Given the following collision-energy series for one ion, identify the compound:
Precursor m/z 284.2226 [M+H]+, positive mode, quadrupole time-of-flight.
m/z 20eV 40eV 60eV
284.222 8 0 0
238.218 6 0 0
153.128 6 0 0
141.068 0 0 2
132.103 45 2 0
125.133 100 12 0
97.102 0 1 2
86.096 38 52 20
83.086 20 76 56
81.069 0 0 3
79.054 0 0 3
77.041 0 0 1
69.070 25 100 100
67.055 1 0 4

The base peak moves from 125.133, C9H17+, at the lowest energy to 69.070, C5H9+, at the highest.
1. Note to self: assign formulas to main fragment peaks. 132.103 C6H14NO2+; 125.133 C9H17+; 86.096 C5H12N+; 83.086 C6H11+; 69.070 C5H9+
2. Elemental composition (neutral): C16H29NO3
3. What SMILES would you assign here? CC(C)CC(NC(=O)C1CCC(C(C)C)CC1)C(=O)O
4. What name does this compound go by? (2R)-4-methyl-2-{[(1r,4r)-4-(propan-2-yl)cyclohexyl]formamido}pentanoic acid
